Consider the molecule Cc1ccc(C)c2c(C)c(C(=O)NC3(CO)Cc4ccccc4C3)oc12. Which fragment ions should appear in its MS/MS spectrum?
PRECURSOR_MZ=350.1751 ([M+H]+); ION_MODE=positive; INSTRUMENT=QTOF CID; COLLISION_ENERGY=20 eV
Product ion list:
strong, above 30% of base peak: 187.0760 [C12H11O2+]	204.1024 [C12H14NO2+]. medium, 5-30%: 117.0707 [C9H9+]	129.0708 [C10H9+]	147.0813 [C10H11O+]	332.1658 [C22H22NO2+]	350.1766 [C22H24NO3+].
